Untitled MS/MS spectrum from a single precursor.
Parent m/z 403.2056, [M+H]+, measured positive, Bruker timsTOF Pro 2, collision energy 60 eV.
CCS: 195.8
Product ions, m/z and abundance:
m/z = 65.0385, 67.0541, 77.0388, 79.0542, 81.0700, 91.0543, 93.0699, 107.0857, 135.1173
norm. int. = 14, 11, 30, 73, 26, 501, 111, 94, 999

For [M+H]+ the neutral molecule weighs 403.2056 - 1.0073 = 402.1983.
Candidates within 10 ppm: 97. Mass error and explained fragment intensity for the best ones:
C30H26O -0.1 ppm, 100%
C22H30N2O3S +1.5 ppm, 100%
C25H26F4 +3.1 ppm, 100%
The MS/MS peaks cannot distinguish C22H30N2O3S from C30H26O. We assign C22H30N2O3S (+1.5 ppm error, RDBE 9).
The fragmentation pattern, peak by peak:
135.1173 C10H15+, loss of C12H16N2O3S
107.0857 C8H11+, loss of C14H20N2O3S
93.0699 C7H9+, loss of C15H22N2O3S
91.0543 C7H7+, loss of C15H24N2O3S; benzyl/tropylium
79.0542 C6H7+, loss of C16H24N2O3S
Which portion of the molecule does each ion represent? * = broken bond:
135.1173 *C12CC3CC(CC(C3)C1)C2
93.0699 *Cc1ccccc1
91.0543 *Cc1ccccc1
79.0542 *c1ccccc1
We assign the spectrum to 1-(adamantane-1-carbonyl)-4-phenylmethanesulfonylpiperazine, formula C22H30N2O3S, SMILES O=C(N1CCN(S(=O)(=O)Cc2ccccc2)CC1)C12CC3CC(CC(C3)C1)C2.
